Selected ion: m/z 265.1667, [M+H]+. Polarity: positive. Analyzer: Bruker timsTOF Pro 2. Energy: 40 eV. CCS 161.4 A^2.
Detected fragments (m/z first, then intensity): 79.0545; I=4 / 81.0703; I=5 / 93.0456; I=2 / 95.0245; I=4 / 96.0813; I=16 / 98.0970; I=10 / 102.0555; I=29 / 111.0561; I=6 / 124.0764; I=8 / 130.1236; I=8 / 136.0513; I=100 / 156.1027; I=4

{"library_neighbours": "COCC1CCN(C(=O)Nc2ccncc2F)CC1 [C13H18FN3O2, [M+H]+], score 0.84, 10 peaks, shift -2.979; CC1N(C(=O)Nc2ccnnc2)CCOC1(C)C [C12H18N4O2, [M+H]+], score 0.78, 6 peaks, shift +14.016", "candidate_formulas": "C10H21FN4O3 (-1.3 ppm), C13H20N4O2 (+3.0 ppm), C13H28OS2 (+4.8 ppm), C8H21ClN8 (+6.3 ppm), C10H24N4O2S (-9.7 ppm); 8 CHNOPSFCl formulas within 10 ppm", "formula": "C13H20N4O2", "smiles": "COCC1CCCN(C(=O)Nc2ccnc(C)n2)C1", "name": "3-(methoxymethyl)-N-(2-methylpyrimidin-4-yl)piperidine-1-carboxamide"}
